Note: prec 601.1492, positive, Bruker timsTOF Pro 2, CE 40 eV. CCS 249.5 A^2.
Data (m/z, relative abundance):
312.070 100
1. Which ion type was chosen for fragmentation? [2M+Na]+
2. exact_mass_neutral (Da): 289.0806
3. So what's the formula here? C12H19NO3S2
